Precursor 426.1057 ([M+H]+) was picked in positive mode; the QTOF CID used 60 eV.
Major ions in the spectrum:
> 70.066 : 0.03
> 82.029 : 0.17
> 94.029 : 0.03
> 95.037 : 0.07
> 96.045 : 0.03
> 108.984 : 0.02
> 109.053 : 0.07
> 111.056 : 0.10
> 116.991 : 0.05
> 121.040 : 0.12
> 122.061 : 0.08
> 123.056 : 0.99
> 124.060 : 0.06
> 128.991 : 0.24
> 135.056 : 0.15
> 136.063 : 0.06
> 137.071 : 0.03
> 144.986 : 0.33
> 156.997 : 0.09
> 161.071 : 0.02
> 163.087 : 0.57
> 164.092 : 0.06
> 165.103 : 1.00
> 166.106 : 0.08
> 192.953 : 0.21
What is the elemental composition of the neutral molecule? C19H21ClFN3O3S
SMILES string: c1c(Cl)ccc(S(=O)(=O)N2CCC(Oc3cccnc3N3CCCC3)C2)c1F
What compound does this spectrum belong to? 3-{[1-(4-chloro-2-fluorobenzenesulfonyl)pyrrolidin-3-yl]oxy}-2-(pyrrolidin-1-yl)pyridine
